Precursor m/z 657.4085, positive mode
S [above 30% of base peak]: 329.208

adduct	[2M+H]+
formula	C17H24N6O
fragments	329.208 C17H25N6O+
instrument	Bruker timsTOF Pro 2
collision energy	20 eV
ccs	253.2
